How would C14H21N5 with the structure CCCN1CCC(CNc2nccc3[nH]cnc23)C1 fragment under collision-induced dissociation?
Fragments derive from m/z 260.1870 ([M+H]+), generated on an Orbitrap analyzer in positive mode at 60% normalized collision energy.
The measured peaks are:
147.0663 [1000]
126.1275 [425]
124.1118 [222]
120.0554 [272]
84.0805 [483]
72.0805 [234]
56.0493 [176]
55.0541 [497]
